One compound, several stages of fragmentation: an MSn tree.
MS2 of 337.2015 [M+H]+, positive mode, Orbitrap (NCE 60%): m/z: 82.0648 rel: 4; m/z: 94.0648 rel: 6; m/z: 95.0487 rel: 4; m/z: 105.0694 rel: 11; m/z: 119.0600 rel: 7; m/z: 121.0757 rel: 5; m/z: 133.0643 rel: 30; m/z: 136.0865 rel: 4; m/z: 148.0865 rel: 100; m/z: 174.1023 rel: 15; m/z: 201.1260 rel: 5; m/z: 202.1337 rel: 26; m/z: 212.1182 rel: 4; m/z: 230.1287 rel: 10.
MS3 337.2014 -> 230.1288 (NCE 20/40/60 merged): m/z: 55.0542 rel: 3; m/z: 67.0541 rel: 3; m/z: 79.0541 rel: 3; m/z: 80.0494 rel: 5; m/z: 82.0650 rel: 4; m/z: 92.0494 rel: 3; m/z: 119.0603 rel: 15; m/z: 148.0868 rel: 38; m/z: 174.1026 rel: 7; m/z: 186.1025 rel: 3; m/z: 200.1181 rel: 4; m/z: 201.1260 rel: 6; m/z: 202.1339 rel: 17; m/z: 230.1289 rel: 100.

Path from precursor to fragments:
C20H25N4O+ -(C7H9N)-> C13H16N3O+
Q: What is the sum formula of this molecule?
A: C20H24N4O
Q: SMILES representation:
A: c1cc(N2CCC(C(=O)Nc3cccc(C)c3)CC2)nnc1C1CC1
